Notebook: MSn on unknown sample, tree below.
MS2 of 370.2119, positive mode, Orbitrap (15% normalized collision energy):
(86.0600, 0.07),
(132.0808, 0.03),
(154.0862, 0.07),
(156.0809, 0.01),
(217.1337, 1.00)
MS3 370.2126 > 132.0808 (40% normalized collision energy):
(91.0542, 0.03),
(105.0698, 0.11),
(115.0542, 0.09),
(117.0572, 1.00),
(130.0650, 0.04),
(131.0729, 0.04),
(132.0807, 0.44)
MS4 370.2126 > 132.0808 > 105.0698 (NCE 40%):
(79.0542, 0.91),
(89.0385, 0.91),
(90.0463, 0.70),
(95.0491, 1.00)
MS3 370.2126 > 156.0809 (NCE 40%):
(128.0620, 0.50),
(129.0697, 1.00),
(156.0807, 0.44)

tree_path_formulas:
C21H28N3O3+ -(C12H18N2O3)-> C9H10N+ -(CHN)-> C8H9+
C21H28N3O3+ -(C10H18N2O3)-> C11H10N+
adduct	[M+H]+
formula	C21H27N3O3
smiles	CC(NC(=O)C1CCC1)C(=O)N1CCOCC1Cc1c[nH]c2ccccc12
